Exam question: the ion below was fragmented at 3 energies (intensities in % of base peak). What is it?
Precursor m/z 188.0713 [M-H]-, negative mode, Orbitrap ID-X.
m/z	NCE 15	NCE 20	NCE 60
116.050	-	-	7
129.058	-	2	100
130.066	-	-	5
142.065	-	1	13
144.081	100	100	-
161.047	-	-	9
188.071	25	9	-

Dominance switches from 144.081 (C10H10N-) to 129.058 (C9H7N-) across the collision energy range.
{"formula": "C11H11NO2", "smiles": "Cc1cc2ccccc2n1CC(=O)O"}
